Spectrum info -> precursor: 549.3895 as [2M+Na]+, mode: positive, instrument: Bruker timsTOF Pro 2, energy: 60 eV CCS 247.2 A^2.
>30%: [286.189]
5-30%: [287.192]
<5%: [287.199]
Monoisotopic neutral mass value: 263.1998. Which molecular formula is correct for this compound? C15H25N3O.
